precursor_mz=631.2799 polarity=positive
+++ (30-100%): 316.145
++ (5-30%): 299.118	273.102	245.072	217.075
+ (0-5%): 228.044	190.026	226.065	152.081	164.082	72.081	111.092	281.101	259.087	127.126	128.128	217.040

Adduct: [2M+H]+
Formula: C12H21N5O3S
Smiles: CCN1CCCN(C(=O)Cn2cc(S(N)(=O)=O)cn2)CC1
Instrument: Bruker timsTOF Pro 2
Collision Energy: 60 eV
Ccs: 229.1
